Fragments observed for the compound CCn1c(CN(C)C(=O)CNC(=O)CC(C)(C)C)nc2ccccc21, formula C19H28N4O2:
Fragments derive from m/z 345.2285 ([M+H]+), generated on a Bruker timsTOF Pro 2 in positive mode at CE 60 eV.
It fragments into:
91.055,9 92.050,6 104.050,5 117.058,3 118.066,15 119.062,15 131.061,23 133.076,3 144.069,3 147.093,17 159.092,100
